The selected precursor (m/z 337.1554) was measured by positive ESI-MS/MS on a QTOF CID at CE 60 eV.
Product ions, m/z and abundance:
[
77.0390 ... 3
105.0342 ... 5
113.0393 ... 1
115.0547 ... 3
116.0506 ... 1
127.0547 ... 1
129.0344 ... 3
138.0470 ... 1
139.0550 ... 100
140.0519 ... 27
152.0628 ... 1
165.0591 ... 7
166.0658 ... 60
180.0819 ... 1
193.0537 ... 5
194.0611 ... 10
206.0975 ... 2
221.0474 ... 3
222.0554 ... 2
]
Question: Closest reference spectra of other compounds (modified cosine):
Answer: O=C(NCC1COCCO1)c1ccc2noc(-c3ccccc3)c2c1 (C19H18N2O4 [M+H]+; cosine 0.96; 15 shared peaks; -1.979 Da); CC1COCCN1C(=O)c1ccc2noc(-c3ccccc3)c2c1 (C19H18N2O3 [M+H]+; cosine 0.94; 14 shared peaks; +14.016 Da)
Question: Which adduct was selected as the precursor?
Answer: [M+H]+
Question: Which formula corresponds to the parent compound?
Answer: C20H20N2O3
Question: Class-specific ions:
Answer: 105.0342 = benzoyl, 77.0390 = phenyl
Question: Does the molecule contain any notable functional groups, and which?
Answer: amide, benzene ring, morpholine
Question: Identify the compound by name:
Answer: 5-(2,2-dimethylmorpholine-4-carbonyl)-3-phenyl-2,1-benzoxazole
Question: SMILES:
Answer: CC1(C)CN(C(=O)c2ccc3noc(-c4ccccc4)c3c2)CCO1
